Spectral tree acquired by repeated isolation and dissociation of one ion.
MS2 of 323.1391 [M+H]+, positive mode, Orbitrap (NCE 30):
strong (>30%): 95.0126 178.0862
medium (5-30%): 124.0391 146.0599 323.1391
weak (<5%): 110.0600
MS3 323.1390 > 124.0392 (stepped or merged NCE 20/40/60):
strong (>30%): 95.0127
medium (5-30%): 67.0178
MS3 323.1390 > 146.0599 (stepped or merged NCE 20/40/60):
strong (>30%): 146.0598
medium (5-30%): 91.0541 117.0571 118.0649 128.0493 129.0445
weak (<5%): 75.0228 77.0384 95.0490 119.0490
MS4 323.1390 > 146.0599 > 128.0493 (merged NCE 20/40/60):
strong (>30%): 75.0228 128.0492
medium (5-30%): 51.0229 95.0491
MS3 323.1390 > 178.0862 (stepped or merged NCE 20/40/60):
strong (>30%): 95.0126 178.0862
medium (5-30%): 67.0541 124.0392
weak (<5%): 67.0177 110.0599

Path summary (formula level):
C19H19N2O3+ -(C13H13NO)-> C6H6NO2+
C19H19N2O3+ -(C10H11NO2)-> C9H8NO+ -(H2O)-> C9H6N+
C19H19N2O3+ -(C9H7NO)-> C10H12NO2+
FORMULA	C19H18N2O3
SMILES	O=C(c1ccoc1)N1CCC(Oc2cccc3cccnc23)CC1
